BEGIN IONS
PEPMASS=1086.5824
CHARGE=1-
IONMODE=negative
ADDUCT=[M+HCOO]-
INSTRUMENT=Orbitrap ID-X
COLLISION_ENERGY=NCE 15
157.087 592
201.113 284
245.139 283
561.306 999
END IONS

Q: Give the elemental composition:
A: C53H87NO19
Q: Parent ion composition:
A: C54H88NO21-
Q: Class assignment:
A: Organic oxygen compounds > Organooxygen compounds > Carbohydrates and carbohydrate conjugates
Q: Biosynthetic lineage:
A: Polyketides / Macrolides
Q: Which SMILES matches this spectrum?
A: CCC1OC(=O)CC(OC(C)=O)C(C)C(OC2OC(C)C(OC3CC(C)(O)C(OC(=O)CC(C)C)C(C)O3)C(N(C)C)C2O)C(CC=O)CC(C)C(=O)C=CC(C)=CC1COC1OC(C)C(O)C(OC)C1OC
Q: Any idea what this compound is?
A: Tylvalosin
